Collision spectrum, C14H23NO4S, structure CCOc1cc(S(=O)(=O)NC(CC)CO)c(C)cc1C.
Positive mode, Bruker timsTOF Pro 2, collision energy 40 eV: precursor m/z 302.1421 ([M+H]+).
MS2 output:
mz,intensity
72.0810,4
77.0389,20
91.0549,15
93.0709,11
103.0547,8
107.0503,6
121.0655,100
149.0962,6
150.1043,8
Ion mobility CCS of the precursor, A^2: 169.6
